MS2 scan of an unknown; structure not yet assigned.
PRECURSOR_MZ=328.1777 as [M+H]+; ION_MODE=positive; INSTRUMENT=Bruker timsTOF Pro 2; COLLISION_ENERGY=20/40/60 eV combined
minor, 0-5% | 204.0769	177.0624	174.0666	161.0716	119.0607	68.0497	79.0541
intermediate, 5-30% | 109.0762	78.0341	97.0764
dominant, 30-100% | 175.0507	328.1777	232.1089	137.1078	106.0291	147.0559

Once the [M+H]+ adduct is accounted for, M = 328.1777 - 1.0073 = 327.1704 Da.
Mass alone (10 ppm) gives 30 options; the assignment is C17H21N5O2, error +2.7 ppm, RDBE 10.
Going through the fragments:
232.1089 C12H14N3O2+, loss of C5H8N2
204.0769 C10H10N3O2+, loss of C7H12N2
175.0507 C9H7N2O2+, loss of C8H15N3
147.0559 C8H7N2O+, loss of C9H15N3O
137.1078 C8H13N2+, loss of C9H9N3O2
109.0762 C6H9N2+, loss of C11H13N3O2
97.0764 C5H9N2+, loss of C12H13N3O2
78.0341 C5H4N+, loss of C12H18N4O2
Answer: N-[3-(3,5-dimethyl-1H-pyrazol-1-yl)propyl]-3,6-dimethyl-[1,2]oxazolo[5,4-b]pyridine-4-carboxamide; C17H21N5O2; Cc1cc(C(=O)NCCCn2nc(C)cc2C)c2c(C)noc2n1
